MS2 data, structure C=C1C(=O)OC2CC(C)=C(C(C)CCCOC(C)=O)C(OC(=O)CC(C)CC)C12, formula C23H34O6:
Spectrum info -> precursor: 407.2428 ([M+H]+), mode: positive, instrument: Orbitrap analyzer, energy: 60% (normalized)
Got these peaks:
strong (>30%): 185.133 [C14H17+] 143.085 [C11H11+] 129.070 [C10H9+] 128.062 [C10H8+]
medium (5-30%): 175.076 [C11H11O2+] 157.101 [C12H13+] 156.093 [C12H12+] 155.085 [C12H11+] 147.080 [C10H11O+] 142.078 [C11H10+] 131.085 [C10H11+] 121.065 [C8H9O+] 117.070 [C9H9+] 105.070 [C8H9+] 91.054 [C7H7+] 55.054 [C4H7+]
